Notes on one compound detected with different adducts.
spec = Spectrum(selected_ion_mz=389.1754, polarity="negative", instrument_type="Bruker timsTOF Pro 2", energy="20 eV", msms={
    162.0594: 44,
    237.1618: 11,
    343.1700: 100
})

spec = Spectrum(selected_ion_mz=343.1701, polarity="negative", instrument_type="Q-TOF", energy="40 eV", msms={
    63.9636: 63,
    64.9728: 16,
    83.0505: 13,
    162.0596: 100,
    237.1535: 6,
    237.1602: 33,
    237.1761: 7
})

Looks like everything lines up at 344.1772 from 389.1754 as [M+HCOO]-, 344.1774 from 343.1701 as [M-H]- neutral.
{"formula": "C16H28N2O4S", "fragments": "from the [M+HCOO]- precursor, 343.1700 C16H27N2O4S-; 237.1618 C13H21N2O2-; 162.0594 C6H12NO2S-", "smiles": "CC1CN(C(=O)NC2CCOC3(CCCC3)C2)CC(C)S1(=O)=O"}
